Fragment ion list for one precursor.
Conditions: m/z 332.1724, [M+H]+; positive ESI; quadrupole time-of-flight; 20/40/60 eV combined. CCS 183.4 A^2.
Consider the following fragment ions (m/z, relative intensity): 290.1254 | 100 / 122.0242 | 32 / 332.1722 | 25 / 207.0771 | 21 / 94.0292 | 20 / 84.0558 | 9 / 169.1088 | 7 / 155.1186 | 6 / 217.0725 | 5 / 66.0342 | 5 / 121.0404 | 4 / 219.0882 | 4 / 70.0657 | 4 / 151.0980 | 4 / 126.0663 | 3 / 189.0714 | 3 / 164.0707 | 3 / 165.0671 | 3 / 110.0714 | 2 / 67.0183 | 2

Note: [M+H]+ assumed; M = 332.1724 - 1.0073 = 331.1651 Da.
Entry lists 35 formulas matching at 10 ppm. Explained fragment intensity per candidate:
C16H21N5O3 +2.1 ppm, 99%
C14H26N3O4P -2.9 ppm, 90%
C11H22ClN9O +4.6 ppm, 99%
C10H22N9O2P +5.2 ppm, 96%
Parsimony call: C16H21N5O3 (+2.1 ppm, RDBE 9) beats C11H22ClN9O, which covers the fragments equally but needs more heteroatom kinds.
Which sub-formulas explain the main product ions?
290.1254 C13H16N5O3+, loss of propene (C3H6)
207.0771 C10H11N2O3+, loss of C6H11N3
169.1088 C7H13N4O+, loss of C9H9NO2
122.0242 C6H4NO2+, loss of C10H18N4O
121.0404 C6H5N2O+, loss of C10H17N3O2
94.0292 C5H4NO+, loss of C11H18N4O2
84.0558 C3H6N3+, loss of C13H16N2O3
70.0657 C4H8N+, loss of C12H14N4O3
66.0342 C4H4N+, loss of C12H18N4O3
Give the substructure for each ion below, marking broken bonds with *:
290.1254 *Oc1cc(C(=O)N2CCOC(c3nncn3C)C2)ccn1
207.0771 *Oc1cc(C(=O)N2CCOC(*)C2)ccn1
169.1088 *N1CCOC(c2nncn2C)C1
122.0242 *Oc1cc(C(*)=O)ccn1
We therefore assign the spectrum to CC(C)Oc1cc(C(=O)N2CCOC(c3nncn3C)C2)ccn1, a compound of formula C16H21N5O3.
